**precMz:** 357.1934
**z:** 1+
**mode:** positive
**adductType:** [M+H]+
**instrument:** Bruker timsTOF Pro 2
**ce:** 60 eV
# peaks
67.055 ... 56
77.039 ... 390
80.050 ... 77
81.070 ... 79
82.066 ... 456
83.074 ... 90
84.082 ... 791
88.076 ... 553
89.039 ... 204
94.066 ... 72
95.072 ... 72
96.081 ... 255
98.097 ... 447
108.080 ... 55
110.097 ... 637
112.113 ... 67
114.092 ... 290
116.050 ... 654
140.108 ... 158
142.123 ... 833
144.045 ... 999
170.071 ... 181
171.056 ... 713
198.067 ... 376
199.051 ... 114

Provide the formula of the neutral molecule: C19H24N4O3. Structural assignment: C(=O)(NC1CCN(CCOC)CC1)c1cnc(Oc2ccccc2)cn1.
